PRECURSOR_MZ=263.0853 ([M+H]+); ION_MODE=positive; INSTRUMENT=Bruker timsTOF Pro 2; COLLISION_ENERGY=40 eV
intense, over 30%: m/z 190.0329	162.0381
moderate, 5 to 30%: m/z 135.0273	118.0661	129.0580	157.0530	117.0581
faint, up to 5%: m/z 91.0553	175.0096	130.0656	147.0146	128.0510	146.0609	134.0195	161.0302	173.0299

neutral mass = 262.0776
precursor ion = C13H15N2O2S+
fragments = 190.0329 C10H8NOS+; 175.0096 C9H5NOS+; 162.0381 C9H8NS+
formula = C13H14N2O2S
rdbe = 8
groups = amide, alcohol, thiophene
name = 1-[4-(5-methylthiophen-2-yl)-1H-pyrrole-3-carbonyl]azetidin-3-ol
smiles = Cc1ccc(-c2c[nH]cc2C(=O)N2CC(O)C2)s1
